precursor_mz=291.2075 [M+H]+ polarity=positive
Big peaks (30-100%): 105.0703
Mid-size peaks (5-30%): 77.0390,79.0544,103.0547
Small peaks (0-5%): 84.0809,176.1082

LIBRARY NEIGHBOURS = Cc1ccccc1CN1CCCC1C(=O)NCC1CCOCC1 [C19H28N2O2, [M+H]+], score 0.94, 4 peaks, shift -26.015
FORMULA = C17H26N2O2
SMILES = COC1CCN(CCNC(=O)Cc2ccc(C)cc2)CC1
INSTRUMENT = Bruker timsTOF Pro 2
COLLISION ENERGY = 60 eV
CCS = 175.0
